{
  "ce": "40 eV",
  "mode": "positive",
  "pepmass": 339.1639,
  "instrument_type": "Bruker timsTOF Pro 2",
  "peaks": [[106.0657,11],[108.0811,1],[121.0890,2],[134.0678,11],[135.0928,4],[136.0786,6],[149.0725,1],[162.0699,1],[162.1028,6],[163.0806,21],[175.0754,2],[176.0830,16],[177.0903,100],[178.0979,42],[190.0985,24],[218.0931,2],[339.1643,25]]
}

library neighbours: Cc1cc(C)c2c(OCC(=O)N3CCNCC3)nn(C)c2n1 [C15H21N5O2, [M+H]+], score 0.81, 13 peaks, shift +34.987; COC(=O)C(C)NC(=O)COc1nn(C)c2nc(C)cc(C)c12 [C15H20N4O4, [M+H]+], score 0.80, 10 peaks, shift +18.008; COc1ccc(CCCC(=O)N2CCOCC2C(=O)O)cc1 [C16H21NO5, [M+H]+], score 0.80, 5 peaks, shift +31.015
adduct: [M+H]+
formula: C16H20F2N4O2
smiles: Cc1cc(C)c2c(OCC(=O)N(CC(F)F)C3CC3)nn(C)c2n1
